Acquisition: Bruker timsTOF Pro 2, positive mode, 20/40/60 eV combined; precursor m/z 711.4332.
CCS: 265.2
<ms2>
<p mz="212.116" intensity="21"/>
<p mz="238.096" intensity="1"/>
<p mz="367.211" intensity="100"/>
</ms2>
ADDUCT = [2M+Na]+
FORMULA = C19H28N4O2
FRAGMENTS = 367.211 C19H28N4NaO2+, 212.116 C11H15N3Na+
SMILES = CCC(NC(=O)NCCc1nc2ccccc2n1CC)C1CCCO1
